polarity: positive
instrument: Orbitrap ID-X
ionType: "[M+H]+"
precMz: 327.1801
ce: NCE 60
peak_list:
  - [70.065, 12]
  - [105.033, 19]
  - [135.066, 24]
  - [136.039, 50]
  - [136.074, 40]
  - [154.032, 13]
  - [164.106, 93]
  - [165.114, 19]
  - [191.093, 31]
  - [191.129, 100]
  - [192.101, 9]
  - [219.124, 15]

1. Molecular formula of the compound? C18H22N4O2
2. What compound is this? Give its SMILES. Cc1cccc(OC(C)C(=O)Nc2cc(N3CCCC3)ncn2)c1
